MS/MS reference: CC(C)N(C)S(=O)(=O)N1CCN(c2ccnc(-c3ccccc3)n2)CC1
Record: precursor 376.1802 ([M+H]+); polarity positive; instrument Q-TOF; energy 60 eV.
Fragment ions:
MODERATE: [129.0581,155.0615,171.0898,239.1299,241.1455]
MAJOR: [156.0690,184.0881,185.0958,198.1035,212.1192]
